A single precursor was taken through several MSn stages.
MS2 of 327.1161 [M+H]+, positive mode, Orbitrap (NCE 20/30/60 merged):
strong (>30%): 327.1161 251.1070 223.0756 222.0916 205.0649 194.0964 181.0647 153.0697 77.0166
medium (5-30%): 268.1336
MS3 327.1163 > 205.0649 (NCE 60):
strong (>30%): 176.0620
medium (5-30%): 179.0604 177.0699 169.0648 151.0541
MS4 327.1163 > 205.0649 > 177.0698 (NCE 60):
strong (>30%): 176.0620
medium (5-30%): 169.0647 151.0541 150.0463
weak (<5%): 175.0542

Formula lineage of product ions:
C18H19N2O2S+ -(C3H10N2OS)-> C15H9O+ -(CO)-> C14H9+
1. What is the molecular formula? C18H18N2O2S
2. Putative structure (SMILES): O=C(OCC)C1=C(C)NC(=S)NC1c1ccc2ccccc2c1
